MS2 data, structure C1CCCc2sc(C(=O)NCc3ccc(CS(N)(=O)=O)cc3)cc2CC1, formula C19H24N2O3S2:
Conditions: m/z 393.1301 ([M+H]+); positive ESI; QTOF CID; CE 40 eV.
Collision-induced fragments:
>30%: [193.068]
5-30%: [104.062,184.043,195.066]
<5%: [97.011,119.049,165.073,167.089]
